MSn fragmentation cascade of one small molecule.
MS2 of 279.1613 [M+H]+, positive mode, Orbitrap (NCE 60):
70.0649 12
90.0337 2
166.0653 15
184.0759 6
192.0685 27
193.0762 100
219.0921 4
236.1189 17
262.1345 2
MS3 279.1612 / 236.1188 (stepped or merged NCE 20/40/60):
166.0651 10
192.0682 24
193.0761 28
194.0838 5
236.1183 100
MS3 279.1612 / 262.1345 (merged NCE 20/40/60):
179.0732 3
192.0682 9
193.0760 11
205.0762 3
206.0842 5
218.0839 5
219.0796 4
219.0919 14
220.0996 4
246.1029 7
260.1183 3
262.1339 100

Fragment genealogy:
C17H19N4+, minus C2H5N gives C15H14N3+
C17H19N4+, minus H3N gives C17H16N3+
formula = C17H18N4
name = DREADD agonist 21
smiles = c1cccc2c1C(N1CCNCC1)=Nc1ccccc1N2
